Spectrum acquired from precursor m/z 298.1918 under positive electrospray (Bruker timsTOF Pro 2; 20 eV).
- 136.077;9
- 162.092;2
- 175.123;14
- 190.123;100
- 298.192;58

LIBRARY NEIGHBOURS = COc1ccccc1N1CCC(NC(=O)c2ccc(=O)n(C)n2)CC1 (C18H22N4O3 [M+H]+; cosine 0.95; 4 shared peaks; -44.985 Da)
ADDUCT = [M+H]+
FORMULA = C18H23N3O
RDBE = 9
SMILES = COc1ccccc1N1CCC(Nc2cc(C)ccn2)CC1
NAME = N-[1-(2-methoxyphenyl)piperidin-4-yl]-4-methylpyridin-2-amine
